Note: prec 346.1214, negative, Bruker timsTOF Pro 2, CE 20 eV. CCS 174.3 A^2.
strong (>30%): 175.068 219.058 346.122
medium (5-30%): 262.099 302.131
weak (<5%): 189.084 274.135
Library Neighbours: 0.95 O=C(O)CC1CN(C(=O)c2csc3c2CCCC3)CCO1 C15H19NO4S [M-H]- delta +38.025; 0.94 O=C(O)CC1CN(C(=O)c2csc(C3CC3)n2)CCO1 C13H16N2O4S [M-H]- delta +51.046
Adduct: [M-H]-
Formula: C17H18FN3O4
Neutral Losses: CO2 (carbon dioxide) to 302.131
Smiles: Cc1nc2cc(F)cc(C(=O)N3CCOC(CC(=O)O)C3)c2nc1C
Name: 2-[4-(7-fluoro-2,3-dimethylquinoxaline-5-carbonyl)morpholin-2-yl]acetic acid
